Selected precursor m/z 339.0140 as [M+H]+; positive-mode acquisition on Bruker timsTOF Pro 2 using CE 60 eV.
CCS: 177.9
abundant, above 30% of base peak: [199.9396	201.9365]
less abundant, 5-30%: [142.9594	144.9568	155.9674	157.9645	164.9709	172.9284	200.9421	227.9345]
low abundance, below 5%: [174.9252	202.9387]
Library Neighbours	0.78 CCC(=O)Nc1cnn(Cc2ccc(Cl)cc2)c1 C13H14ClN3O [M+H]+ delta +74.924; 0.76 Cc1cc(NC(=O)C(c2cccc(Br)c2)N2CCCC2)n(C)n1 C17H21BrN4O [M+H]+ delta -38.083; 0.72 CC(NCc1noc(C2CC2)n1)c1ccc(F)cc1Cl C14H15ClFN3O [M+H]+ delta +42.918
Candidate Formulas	C13H11ClN4OS2 (+1.3 ppm), C9H7F5O8 (+1.8 ppm), C11H4F6N4S (+1.9 ppm), C11H13ClFN2O3PS (+3.0 ppm), C12H7ClN4O6 (+3.9 ppm); 124 CHNOPSFCl formulas within 10 ppm
Formula	C13H11ClN4OS2
Fragments	227.9345 C8H3ClNOS2+; 199.9396 C7H3ClNS2+; 164.9709 C7H3NS2+
Groups	amide, thiophene, pyrazole, thiazole, aryl chloride
Smiles	c1(-c2ncc(C(=O)NCCn3cccn3)s2)ccc(Cl)s1
